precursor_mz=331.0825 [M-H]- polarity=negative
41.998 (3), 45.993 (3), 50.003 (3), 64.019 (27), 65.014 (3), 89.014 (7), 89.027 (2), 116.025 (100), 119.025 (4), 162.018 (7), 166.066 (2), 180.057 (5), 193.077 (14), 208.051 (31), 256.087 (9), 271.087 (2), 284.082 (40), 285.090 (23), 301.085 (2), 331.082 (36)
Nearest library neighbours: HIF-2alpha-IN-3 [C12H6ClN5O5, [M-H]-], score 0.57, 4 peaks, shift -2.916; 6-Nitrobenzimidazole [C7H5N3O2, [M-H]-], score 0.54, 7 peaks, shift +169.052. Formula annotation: C18H12N4O3. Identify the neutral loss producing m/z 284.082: HNO2. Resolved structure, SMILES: O=[N+]([O-])c1ccc(Nc2ccccc2-c2ccccc2)c2nonc12. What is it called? 10074-G5. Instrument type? Orbitrap ID-X, MSn scans merged into one pseudo-MS2. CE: stepped or merged NCE 20/30/40/60.
